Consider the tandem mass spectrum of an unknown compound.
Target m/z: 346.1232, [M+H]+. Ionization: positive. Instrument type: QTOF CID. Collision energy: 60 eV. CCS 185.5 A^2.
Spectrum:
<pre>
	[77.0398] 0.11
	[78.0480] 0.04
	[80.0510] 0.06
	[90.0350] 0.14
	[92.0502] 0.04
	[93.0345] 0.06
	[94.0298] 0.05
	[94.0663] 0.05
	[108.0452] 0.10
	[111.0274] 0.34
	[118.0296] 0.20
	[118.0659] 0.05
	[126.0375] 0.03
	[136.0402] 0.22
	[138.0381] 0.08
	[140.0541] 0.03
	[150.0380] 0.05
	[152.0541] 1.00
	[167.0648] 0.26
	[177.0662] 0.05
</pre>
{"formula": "C17H19N3O3S", "smiles": "Cc1nc2c(s1)C(N(C)C(=O)c1ccc(C(=O)O)c(C)n1)CCC2"}
